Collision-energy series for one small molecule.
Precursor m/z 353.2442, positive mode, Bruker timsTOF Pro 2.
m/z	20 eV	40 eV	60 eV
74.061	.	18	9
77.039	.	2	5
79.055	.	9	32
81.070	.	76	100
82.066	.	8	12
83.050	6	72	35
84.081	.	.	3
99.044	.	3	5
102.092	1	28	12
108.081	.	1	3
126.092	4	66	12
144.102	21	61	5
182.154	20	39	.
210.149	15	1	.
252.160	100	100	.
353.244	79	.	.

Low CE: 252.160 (C14H22NO3+) most intense. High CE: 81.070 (C6H9+) most intense.
By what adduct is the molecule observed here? [M+H]+
Major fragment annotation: 252.160 C14H22NO3+, 210.149 C12H20NO2+, 182.154 C11H20NO+, 144.102 C7H14NO2+, 126.092 C7H12NO+, 102.092 C5H12NO+, 83.050 C5H7O+, 82.066 C5H8N+
Which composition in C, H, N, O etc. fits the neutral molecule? C19H32N2O4
What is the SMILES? CC(C)(C)C(=O)NC1CCC(C(=O)N2CCOC3(CCOC3)C2)CC1
